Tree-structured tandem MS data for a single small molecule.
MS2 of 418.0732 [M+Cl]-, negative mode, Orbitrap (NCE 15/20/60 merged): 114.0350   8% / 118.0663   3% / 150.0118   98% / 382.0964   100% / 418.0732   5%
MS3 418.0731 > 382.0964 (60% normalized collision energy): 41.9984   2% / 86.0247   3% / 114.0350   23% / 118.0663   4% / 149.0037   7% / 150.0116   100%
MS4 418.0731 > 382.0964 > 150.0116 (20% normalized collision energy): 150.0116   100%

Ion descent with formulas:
C20H18Cl2N3O3- -(ClH)-> C20H17ClN3O3- -(C12H12N2O3)-> C8H5ClN-
What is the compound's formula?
C20H18ClN3O3
Connectivity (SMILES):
CC(NC(=O)c1cc2cc(Cl)ccc2[nH]1)c1cccc(N2CCOC2=O)c1
